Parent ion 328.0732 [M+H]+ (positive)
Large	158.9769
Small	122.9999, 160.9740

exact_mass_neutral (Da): 327.0654
Formulas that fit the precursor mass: C13H15Cl2N5O (+1.7 ppm), C9H7F6N7 (-2.4 ppm), C11H19ClFN3OS2 (+5.2 ppm), C11H16F3N3OS2 (-8.5 ppm), C12H6FN9O2 (+9.4 ppm); 78 CHNOPSFCl formulas within 10 ppm
Formula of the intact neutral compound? C13H15Cl2N5O
Which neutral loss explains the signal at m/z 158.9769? C6H11N5O
Resolved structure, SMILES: Clc1ccc(Cn2nnnc2N2CCCOCC2)c(Cl)c1
Instrument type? Bruker timsTOF Pro 2
Which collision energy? 40 eV
CCS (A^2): 169.7
